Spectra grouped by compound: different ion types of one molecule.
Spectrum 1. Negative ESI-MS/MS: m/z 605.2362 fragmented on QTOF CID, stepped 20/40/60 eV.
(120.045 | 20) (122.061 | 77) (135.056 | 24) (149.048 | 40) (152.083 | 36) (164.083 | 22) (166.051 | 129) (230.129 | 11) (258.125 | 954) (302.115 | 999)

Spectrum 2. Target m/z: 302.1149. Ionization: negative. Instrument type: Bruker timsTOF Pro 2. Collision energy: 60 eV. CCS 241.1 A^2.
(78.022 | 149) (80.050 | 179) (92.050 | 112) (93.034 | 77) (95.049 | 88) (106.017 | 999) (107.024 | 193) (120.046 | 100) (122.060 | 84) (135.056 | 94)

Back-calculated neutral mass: 303.1217 from 605.2362 as [2M-H]-; 303.1222 from 302.1149 as [M-H]-.
1. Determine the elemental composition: C15H17N3O4
2. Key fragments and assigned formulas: from the [2M-H]- precursor, 302.115 C15H16N3O4-; 258.125 C14H16N3O2-; 166.051 C8H8NO3-; 152.083 C7H10N3O-; 122.061 C7H8NO-
3. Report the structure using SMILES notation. CCn1cc(CC(=O)N2CCc3occc3C2C(=O)O)cn1
